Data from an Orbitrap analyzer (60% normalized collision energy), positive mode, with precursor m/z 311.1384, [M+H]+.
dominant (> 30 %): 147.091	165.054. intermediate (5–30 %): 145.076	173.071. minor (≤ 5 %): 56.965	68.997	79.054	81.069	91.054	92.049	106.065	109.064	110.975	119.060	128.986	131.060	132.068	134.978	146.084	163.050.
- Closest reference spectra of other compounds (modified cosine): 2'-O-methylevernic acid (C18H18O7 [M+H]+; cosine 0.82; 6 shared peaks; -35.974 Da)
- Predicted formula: C18H18N2O3
- Anyone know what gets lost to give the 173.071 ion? C8H10O2
- Assigned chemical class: Organooxygen compounds
- Detected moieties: ketone, phenol, benzene ring, imidazole
- Enter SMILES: CCc1cc(C(=O)Cc2nc3ccccc3n2C)c(O)cc1O
